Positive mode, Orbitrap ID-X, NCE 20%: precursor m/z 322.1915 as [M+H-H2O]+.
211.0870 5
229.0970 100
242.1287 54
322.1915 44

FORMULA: C20H25N3O2
GROUPS: amide; alcohol; benzene ring; pyrazole
SMILES: CN(CC1(O)CCCC1)C(=O)c1nn(-c2ccccc2)c2c1CCC2
